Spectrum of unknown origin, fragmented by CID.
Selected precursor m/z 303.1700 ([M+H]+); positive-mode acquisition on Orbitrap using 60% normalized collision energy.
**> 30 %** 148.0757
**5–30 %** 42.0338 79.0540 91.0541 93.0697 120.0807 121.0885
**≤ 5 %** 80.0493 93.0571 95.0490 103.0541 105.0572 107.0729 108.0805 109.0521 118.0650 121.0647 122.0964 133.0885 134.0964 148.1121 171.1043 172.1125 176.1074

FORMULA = C17H22N2O3
RDBE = 8
SMILES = CC(C=CC(=O)NO)=CC(C)C(=O)c1ccc(N(C)C)cc1
NAME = trichostatin A
MAIN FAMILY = Streptomycetaceae
